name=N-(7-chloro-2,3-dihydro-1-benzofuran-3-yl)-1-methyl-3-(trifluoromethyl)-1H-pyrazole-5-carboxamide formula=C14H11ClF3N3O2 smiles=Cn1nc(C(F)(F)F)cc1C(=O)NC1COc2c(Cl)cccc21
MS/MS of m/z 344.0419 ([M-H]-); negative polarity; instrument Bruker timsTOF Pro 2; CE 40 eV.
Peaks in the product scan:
m/z=68.995 height=0.19 assignment=CF3- | m/z=79.029 height=0.50 assignment=C4H3N2- | m/z=126.996 height=0.20 assignment=C6H4ClO- | m/z=129.027 height=0.05 assignment=C5H3F2N2- | m/z=135.017 height=0.02 assignment=C4H2F3N2- | m/z=149.034 height=0.54 assignment=C5H4F3N2- | m/z=150.996 height=1.00 assignment=C8H4ClO- | m/z=151.995 height=0.10 | m/z=191.044 height=0.04 assignment=C7H6F3N2O- | m/z=194.002 height=0.14 assignment=C9H5ClNO2- | m/z=216.040 height=0.07
Collision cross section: 184.9
